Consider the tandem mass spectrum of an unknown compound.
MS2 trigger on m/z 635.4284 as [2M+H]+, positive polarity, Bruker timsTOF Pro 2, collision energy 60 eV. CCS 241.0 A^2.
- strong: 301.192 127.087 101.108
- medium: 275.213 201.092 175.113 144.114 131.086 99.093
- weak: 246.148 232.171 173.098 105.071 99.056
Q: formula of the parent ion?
C36H55N6O4+
m/z 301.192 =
C18H25N2O2+
Q: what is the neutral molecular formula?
C18H27N3O2
Key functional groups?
amide; urea; benzene ring
Record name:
4-[5-(4-methylphenyl)pentanoyl]-1,4-diazepane-1-carboxamide
Structure, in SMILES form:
N1(C(=O)CCCCc2ccc(C)cc2)CCCN(C(N)=O)CC1
